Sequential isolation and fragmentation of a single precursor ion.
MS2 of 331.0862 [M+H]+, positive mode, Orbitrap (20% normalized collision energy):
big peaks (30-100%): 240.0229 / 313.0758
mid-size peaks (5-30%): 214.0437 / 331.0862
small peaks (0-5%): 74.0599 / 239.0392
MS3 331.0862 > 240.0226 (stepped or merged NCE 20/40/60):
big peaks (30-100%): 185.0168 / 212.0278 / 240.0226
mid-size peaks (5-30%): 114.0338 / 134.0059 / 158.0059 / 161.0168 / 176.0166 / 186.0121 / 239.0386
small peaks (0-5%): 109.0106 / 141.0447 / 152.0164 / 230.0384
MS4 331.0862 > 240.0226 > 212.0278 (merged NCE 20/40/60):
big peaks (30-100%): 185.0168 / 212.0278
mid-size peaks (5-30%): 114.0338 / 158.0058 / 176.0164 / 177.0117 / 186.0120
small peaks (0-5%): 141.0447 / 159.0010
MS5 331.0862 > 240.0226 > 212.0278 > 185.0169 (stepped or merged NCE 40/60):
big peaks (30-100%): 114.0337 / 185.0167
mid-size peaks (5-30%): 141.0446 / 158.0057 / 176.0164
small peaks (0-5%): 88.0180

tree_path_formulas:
C15H15N4O3S+ -(C3H9NO2)-> C12H6N3OS+ -(CO)-> C11H6N3S+ -(CHN)-> C10H5N2S+
What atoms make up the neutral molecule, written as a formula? C15H14N4O3S. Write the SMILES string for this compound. O=C(NC(CO)CO)c1nccnc1-c1nc2ccccc2s1.
